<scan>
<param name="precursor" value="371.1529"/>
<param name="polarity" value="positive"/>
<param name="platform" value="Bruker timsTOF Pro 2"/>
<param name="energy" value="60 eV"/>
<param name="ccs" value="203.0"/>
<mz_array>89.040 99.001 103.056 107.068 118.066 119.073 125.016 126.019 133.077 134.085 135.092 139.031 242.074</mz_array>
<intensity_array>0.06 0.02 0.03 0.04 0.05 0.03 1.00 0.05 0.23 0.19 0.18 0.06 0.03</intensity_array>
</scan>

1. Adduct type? [M+H]+
2. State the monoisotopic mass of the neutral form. 370.1448
3. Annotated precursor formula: C21H24ClN2O2+
4. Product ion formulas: 242.074 C15H13ClN+; 135.092 C8H11N2+; 134.085 C8H10N2+; 133.077 C8H9N2+; 125.016 C7H6Cl+; 118.066 C8H8N+; 103.056 C8H7+; 89.040 C7H5+
5. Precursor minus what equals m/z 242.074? C6H11NO2
6. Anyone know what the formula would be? C21H23ClN2O2
7. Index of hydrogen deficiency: 11
8. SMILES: c1cc(C(C(=O)Nc2ccc3c(c2)CCN3C(C)=O)C(C)C)ccc1Cl
